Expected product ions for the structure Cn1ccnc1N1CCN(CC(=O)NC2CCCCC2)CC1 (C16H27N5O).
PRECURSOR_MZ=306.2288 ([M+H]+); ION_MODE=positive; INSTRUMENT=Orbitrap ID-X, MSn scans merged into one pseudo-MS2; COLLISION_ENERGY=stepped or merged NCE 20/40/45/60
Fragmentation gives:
Dominant, above 30% of base peak	98.0711 [C4H8N3+] / 179.1292 [C9H15N4+] / 306.2289 [C16H28N5O+]
Intermediate, 5-30%	82.0649 [C5H8N+] / 122.0711 [C6H8N3+] / 124.0868 [C6H10N3+]
Minor, below 5%	56.0494 [C3H6N+] / 57.0446 [C2H5N2+] / 70.0649 [C4H8N+] / 80.0492 [C5H6N+] / 110.0711 [C5H8N3+]
